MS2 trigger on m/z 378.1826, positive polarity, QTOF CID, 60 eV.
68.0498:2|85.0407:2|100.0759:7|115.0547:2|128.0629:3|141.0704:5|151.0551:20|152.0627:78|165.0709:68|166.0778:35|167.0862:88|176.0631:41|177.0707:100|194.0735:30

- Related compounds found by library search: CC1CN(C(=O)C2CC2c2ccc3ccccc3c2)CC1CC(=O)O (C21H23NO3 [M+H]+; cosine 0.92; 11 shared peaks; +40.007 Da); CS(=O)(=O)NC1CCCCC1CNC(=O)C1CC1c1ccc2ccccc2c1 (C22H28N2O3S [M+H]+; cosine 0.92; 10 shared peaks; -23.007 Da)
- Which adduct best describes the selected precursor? [M+H]+
- What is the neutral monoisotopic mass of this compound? 377.1739
- Formula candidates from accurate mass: C22H23N3O3 (+3.7 ppm), C17H29F2N3S2 (-4.7 ppm), C10H23F4N9S (+5.3 ppm), C15H28N3O6P (+9.9 ppm); 70 CHNOPSFCl formulas within 10 ppm
- Formula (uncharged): C22H23N3O3
- Putative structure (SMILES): COC1CC(c2nnc(C)o2)N(C(=O)C2CC2c2ccc3ccccc3c2)C1
